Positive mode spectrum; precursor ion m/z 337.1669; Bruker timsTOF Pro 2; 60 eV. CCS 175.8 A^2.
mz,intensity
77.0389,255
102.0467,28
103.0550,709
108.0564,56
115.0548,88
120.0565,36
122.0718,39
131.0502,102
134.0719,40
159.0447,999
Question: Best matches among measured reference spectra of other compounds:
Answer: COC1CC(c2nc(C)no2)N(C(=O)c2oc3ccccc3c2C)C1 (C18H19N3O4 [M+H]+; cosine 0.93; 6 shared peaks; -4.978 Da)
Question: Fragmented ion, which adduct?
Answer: [M+H]+
Question: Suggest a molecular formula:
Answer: C19H20N4O2
Question: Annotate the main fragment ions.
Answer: 159.0447 C10H7O2+; 131.0502 C9H7O+; 115.0548 C9H7+; 103.0550 C8H7+; 77.0389 C6H5+
Question: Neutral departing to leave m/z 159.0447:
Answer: C9H14N4
Question: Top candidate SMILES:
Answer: Cc1c(C(=O)N2CCCN(c3cccnn3)CC2)oc2ccccc12
